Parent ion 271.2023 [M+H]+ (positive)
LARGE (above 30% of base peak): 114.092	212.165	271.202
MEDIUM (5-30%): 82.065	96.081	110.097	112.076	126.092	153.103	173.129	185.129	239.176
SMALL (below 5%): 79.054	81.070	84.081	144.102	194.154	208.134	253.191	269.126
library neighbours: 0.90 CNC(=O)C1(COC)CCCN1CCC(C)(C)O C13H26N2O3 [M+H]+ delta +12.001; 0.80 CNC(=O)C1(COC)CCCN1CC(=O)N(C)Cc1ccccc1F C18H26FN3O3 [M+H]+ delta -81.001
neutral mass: 270.1943
candidate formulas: C14H26N2O3 (+2.5 ppm), C12H23FN6 (-6.7 ppm), C14H26F4 (-7.6 ppm), C7H23FN8O2 (+8.2 ppm)
formula: C14H26N2O3
groups: amide, alcohol, methoxy, tertiary amine, pyrrolidine
smiles: CNC(=O)C1(COC)CCCN1CCC1(O)CCC1
instrument: Bruker timsTOF Pro 2
collision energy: stepped 20/40/60 eV
ccs: 161.6
